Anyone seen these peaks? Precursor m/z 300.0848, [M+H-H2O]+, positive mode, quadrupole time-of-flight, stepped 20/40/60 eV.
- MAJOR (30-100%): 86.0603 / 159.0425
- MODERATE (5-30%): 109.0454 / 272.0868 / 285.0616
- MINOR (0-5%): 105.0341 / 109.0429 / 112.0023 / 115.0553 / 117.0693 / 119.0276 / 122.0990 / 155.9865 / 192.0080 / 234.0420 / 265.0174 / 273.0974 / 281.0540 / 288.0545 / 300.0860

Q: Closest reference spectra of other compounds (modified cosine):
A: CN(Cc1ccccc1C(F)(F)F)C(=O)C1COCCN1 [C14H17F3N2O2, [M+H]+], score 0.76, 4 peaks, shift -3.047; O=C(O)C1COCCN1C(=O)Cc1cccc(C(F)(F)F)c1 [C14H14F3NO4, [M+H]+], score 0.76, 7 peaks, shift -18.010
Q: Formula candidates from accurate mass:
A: C14H14F3NO4 (+1.9 ppm), C8H15F3N5O3P (+5.1 ppm), C17H19NOS2 (-8.6 ppm), C11H18F3NO4S (-8.8 ppm); 60 CHNOPSFCl formulas within 10 ppm
Q: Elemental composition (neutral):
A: C14H14F3NO4
Q: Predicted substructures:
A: carboxylic acid, amide, benzene ring, morpholine, trifluoromethyl
Q: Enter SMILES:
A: O=C(O)C1COCCN1C(=O)Cc1ccc(C(F)(F)F)cc1
